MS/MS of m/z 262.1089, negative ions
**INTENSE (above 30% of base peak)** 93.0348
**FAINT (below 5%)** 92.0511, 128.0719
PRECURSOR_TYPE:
[M-H]-
Candidate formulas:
C14H17NO4 (+1.6 ppm), C12H19F2NOS (+2.4 ppm), C11H18FNO5 (-2.8 ppm); 14 CHNOPSFCl formulas within 10 ppm
Determine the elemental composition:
C14H17NO4
Can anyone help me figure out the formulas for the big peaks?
93.0348 C6H5O-
In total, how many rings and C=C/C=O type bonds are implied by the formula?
7
Connectivity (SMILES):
O=C(O)C1CCCN(C(=O)COc2ccccc2)C1
Instrument:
Bruker timsTOF Pro 2
CE:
60 eV
Collision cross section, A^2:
162.4
